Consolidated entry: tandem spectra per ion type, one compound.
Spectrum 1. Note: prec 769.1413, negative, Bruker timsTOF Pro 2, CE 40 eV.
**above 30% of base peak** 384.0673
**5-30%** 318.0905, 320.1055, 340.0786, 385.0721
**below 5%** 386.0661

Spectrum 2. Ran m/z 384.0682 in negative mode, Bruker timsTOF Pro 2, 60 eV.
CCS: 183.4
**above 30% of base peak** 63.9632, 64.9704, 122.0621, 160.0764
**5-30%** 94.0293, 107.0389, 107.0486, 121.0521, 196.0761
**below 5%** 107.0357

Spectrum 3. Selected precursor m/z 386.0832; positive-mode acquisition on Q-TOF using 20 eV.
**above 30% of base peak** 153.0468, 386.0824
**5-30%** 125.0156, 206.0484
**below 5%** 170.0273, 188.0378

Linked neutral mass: 385.0743 from 769.1413 as [2M-H]-; 385.0755 from 384.0682 as [M-H]-; 385.0759 from 386.0832 as [M+H]+
Q: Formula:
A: C17H20ClNO5S
Q: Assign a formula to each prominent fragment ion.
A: from the [M+H]+ precursor, 206.0484 C7H12NO4S+; 153.0468 C9H10Cl+; 125.0156 C7H6Cl+
Q: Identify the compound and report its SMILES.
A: CC(C)(C(=O)N1CC2(C1)C(C(=O)O)CCS2(=O)=O)c1ccccc1Cl
